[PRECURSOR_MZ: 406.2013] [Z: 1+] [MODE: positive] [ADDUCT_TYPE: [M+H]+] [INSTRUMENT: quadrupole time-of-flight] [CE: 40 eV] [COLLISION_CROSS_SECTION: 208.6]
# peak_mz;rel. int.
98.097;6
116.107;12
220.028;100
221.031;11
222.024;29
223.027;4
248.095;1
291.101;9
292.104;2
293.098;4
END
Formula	C20H28ClN5O2
Fragments	291.101 C14H16ClN4O+, 220.028 C10H7ClN3O+, 116.107 C6H14NO+, 98.097 C6H12N+
Smiles	Cc1nn(-c2cccc(Cl)c2)nc1C(=O)NCC(C)(C)N1CC(C)OC(C)C1
